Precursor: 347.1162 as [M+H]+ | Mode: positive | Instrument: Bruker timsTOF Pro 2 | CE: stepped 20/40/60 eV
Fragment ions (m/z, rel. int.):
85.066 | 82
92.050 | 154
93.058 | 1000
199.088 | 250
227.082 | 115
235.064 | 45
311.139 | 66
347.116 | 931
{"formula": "C18H19ClN2O3", "name": "N-{3-chloro-4-[(pyridin-3-yl)methoxy]phenyl}-3-methyloxolane-2-carboxamide", "smiles": "CC1CCOC1C(=O)Nc1ccc(OCc2cccnc2)c(Cl)c1"}
